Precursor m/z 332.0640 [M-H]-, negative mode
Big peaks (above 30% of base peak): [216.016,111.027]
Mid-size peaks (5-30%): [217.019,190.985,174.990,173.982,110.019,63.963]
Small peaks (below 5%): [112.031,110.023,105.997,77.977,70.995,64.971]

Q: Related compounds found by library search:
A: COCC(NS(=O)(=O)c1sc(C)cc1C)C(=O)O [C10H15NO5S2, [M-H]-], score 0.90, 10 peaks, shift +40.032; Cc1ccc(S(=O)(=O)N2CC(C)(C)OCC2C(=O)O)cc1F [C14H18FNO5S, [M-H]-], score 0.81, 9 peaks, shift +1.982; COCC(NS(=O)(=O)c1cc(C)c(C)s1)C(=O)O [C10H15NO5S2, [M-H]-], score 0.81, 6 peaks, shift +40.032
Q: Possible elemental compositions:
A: C9H7F4N9O (+0.9 ppm), C13H19NO5S2 (+2.4 ppm), C11H22ClFNO3PS (-5.3 ppm), C13H12ClN7O2 (-8.5 ppm); 82 CHNOPSFCl formulas within 10 ppm
Q: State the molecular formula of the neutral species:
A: C13H19NO5S2
Q: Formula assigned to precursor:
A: C13H18NO5S2-
Q: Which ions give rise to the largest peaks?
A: 216.016 C8H10NO2S2-, 174.990 C6H7O2S2-, 111.027 C6H7S-, 110.019 C6H6S-, 63.963 O2S-
Q: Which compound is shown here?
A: 4-[(3,5-dimethylthiophen-2-yl)sulfonyl]-6,6-dimethylmorpholine-3-carboxylic acid
Q: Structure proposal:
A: C1OC(C)(C)CN(S(=O)(=O)c2sc(C)cc2C)C1C(=O)O
Q: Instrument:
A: Bruker timsTOF Pro 2
Q: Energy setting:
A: 40 eV
Q: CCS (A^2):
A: 172.7
